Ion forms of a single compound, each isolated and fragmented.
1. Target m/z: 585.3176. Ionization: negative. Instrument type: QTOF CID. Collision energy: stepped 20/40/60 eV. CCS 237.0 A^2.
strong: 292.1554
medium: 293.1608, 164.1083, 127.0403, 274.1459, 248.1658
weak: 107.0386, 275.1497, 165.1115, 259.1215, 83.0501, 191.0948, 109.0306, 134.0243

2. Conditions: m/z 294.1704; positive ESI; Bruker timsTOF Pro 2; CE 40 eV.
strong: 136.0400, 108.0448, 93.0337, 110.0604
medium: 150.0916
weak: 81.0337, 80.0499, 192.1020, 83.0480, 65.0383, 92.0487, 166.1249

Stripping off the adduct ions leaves 293.1624 from 585.3176 as [2M-H]-; 293.1631 from 294.1704 as [M+H]+.
- Molecular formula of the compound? C16H23NO4
- Major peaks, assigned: from the [2M-H]- precursor, 292.1554 C16H22NO4-; 274.1459 C16H20NO3-; 248.1658 C15H22NO2-; 164.1083 C10H14NO-; 127.0403 C6H7O3-
- Inferred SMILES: CCC(C)Oc1cccc(NC(=O)CC(C)(C)C(=O)O)c1
